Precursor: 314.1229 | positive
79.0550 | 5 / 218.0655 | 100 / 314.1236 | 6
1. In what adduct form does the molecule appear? [M+H]+
2. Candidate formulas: C9H20ClN5O5 (+1.0 ppm), C10H24ClN5S2 (-1.7 ppm), C13H14F3N5O (+1.8 ppm), C15H23NO2S2 (-4.5 ppm), C10H15N7O5 (+6.9 ppm); 37 CHNOPSFCl formulas within 10 ppm
3. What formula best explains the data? C13H14F3N5O
4. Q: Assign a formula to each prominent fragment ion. 218.0655 C7H7F3N5+
5. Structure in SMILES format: Cc1cc(NC2C=CC(CO)C2)n2nc(C(F)(F)F)nc2n1
6. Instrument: Bruker timsTOF Pro 2
7. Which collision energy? 20 eV
8. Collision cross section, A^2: 169.1
